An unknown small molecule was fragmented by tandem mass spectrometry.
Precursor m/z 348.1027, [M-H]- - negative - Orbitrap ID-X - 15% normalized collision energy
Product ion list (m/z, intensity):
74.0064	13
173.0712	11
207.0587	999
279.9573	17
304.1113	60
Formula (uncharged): C16H19N3O4S. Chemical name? Ampicillin. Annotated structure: CC1(C)SC2C(NC(=O)C(N)c3ccccc3)C(=O)N2C1C(=O)O. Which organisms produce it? Streptomyces niveus, Streptomyces koyangensis, Streptomyces hygroscopicus and others.
